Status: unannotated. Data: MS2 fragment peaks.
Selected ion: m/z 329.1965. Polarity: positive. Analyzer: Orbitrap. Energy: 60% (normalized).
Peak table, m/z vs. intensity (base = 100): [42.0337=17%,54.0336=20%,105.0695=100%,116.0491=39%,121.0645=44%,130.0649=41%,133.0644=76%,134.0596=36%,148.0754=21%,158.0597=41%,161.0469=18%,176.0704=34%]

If [M+H]+ is correct, the neutral compound is 329.1965 - 1.0073 = 328.1892 Da.
At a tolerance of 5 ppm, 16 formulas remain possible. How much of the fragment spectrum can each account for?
C13H25ClN8 +0.5 ppm, 73%
C18H24N4O2 -2.1 ppm, 100%
C11H21FN10O +2.6 ppm, 81%
C11H24N10S -4.2 ppm, 55%
Second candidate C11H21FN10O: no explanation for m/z 176.0704. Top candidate C18H24N4O2: C10H10NO2+.
Taking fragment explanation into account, C18H24N4O2 ranks highest (-2.1 ppm; RDBE 9).
Product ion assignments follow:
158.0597 C10H8NO+, loss of C8H17N3O
133.0644 C9H9O+, loss of C9H16N4O
130.0649 C9H8N+, loss of C9H17N3O2
121.0645 C8H9O+, loss of C10H16N4O
105.0695 C8H9+, loss of C10H16N4O2
Give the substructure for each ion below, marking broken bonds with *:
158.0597 *C(=O)N1CCc2cc(*)ccc2C1
133.0644 *c1ccc(OCCC)cc1*
130.0649 *c1ccc2c(c1)CCN(*)C2
Correct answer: CCCOc1ccc2c(c1)CCN(C(=O)Cc1cn(CC)nn1)C2 with formula C18H24N4O2
